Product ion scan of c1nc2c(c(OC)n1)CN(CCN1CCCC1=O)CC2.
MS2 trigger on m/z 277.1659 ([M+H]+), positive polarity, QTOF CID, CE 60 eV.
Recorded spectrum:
> 30 %: 69.034 [C4H5O+], 84.081 [C5H10N+], 112.076 [C6H10NO+] | 5–30 %: 68.050 [C4H6N+], 82.065 [C5H8N+], 96.044 [C5H6NO+], 137.071 [C7H9N2O+] | ≤ 5 %: 94.065 [C6H8N+]
CCS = 164.6
